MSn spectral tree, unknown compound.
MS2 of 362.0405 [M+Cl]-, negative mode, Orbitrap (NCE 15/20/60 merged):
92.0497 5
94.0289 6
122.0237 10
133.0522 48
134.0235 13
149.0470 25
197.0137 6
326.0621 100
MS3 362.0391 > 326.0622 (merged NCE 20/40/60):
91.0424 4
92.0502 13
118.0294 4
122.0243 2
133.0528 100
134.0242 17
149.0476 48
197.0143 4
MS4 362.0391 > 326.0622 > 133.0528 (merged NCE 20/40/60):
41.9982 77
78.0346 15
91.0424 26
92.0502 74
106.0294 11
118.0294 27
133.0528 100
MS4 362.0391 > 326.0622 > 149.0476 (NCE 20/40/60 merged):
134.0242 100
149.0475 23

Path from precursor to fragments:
C13H17ClN3O3S2- -(ClH)-> C13H16N3O3S2- -(C5H9N2O2S2)-> C8H7NO-
Formula	C13H17N3O3S2
Smiles	CCSC1=NCCN1S(=O)(=O)c1ccc(NC(C)=O)cc1
